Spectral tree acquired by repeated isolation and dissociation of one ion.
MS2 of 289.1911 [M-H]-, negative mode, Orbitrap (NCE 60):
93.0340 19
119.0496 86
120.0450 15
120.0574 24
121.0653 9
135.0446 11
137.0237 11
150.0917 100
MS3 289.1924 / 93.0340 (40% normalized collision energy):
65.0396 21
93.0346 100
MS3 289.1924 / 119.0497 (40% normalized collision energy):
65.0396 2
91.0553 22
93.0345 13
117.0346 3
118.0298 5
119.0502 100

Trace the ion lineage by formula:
C17H25N2O2-, minus C11H20N2O gives C6H5O-
C17H25N2O2-, minus C9H18N2O gives C8H7O-
Formula	C17H26N2O2
Smiles	CC(c1cccc(O)c1)N(C)C(=O)NC1CCCCCC1
